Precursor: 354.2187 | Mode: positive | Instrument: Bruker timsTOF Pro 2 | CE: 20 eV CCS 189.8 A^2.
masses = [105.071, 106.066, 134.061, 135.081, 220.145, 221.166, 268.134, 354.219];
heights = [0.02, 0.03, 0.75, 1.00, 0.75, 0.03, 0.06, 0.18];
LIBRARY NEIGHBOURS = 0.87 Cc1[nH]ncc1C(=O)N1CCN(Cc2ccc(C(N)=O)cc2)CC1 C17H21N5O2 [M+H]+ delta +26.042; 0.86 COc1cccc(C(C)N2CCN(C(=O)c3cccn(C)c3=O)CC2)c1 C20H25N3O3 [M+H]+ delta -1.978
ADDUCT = [M+H]+
FORMULA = C21H27N3O2
FRAGMENTS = 221.166 C13H21N2O+; 220.145 C12H18N3O+; 135.081 C9H11O+; 134.061 C8H8NO+; 106.066 C7H8N+
GROUPS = amide, methoxy, tertiary amine, benzene ring, piperazine
SMILES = COc1ccccc1C(C)N1CCN(C(=O)c2cc[nH]c2C2CC2)CC1
